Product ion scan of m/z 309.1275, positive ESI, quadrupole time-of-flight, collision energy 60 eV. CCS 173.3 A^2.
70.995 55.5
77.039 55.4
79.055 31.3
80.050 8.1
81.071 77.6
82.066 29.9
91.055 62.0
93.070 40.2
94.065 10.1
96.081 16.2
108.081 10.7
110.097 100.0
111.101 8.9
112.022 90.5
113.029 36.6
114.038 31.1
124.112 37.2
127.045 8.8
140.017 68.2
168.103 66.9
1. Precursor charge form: [M+H]+
2. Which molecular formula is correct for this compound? C15H20N2O3S
3. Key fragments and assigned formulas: 168.103 C9H14NO2+; 140.017 C6H6NOS+; 112.022 C5H6NS+; 110.097 C7H12N+; 81.071 C6H9+
4. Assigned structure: COC(=O)C1C2CCCC2CN1C(=O)c1sc(C)nc1C
